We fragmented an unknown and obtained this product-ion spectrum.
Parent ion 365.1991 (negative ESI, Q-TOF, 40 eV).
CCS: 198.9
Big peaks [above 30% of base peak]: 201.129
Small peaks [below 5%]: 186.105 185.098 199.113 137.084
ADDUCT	[M-H]-
FORMULA	C21H26N4O2
SMILES	CC(C)c1ccc2c(c1)C1(CCO2)CC1C(=O)NC1CCc2ncnn2C1
